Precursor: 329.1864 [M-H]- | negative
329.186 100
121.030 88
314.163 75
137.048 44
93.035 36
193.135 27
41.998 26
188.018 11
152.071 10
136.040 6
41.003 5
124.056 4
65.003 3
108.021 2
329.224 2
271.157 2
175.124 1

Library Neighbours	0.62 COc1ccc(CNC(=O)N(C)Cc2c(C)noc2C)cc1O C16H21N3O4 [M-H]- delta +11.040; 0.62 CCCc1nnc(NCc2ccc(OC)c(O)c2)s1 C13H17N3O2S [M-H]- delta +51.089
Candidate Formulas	C15H30F3O2P (+0.4 ppm), C13H27N6O2P (+1.1 ppm), C14H26F4N2O2 (+1.9 ppm), C19H26N2O3 (-2.0 ppm), C10H28FN6O3P (-2.4 ppm); 14 CHNOPSFCl formulas within 5 ppm
Formula	C19H26N2O3
Precursor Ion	C19H25N2O3-
Groups	phenol, methoxy, urea, benzene ring
Smiles	COc1ccc(CNC(=O)NC23CC4CC(CC(C4)C2)C3)cc1O
Instrument	Orbitrap ID-X, MSn scans merged into one pseudo-MS2
Collision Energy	NCE 20/40/45/60 merged
